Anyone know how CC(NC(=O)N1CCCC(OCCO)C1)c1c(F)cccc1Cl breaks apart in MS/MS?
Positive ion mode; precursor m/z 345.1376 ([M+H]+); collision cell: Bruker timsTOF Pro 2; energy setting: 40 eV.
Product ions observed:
[84.081,100];[110.060,5];[127.087,2];[128.071,10];[146.118,6];[157.022,11]
